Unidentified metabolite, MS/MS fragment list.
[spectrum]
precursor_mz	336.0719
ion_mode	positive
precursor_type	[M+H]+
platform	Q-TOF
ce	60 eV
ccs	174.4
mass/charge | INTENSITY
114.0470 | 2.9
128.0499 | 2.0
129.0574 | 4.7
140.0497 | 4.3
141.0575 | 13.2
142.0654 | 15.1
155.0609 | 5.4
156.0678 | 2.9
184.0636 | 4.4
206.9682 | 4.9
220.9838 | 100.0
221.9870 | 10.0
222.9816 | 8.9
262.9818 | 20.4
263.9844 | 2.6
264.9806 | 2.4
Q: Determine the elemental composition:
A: C15H18BrN3O
Q: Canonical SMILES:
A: CC(C)N(C)C(=O)NCc1cc2cccnc2cc1Br
Q: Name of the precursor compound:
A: 1-[(7-bromoquinolin-6-yl)methyl]-3-methyl-3-(propan-2-yl)urea
